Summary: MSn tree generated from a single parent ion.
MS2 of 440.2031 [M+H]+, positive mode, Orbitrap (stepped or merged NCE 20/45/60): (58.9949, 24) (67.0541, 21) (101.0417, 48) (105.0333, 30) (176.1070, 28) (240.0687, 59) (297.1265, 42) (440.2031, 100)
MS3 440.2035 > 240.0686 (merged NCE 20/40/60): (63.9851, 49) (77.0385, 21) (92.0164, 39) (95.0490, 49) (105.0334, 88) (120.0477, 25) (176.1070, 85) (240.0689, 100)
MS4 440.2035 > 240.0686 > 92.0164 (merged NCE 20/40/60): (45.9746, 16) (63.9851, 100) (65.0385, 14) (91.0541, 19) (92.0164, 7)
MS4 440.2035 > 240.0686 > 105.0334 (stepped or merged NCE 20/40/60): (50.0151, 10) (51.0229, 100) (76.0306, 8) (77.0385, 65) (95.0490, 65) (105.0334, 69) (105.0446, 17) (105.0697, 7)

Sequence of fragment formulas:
C21H34N3O3S2+ -(C10H20N2S)-> C11H14NO3S+ -(C9H8O2)-> C2H6NOS+
C21H34N3O3S2+ -(C10H20N2S)-> C11H14NO3S+ -(C4H9NO2S)-> C7H5O+
- What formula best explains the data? C21H33N3O3S2
- SMILES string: C1CCN(C2CCSCC2)CCN1C(=O)c1ccc(S(=O)(=O)N(CC)CC)cc1
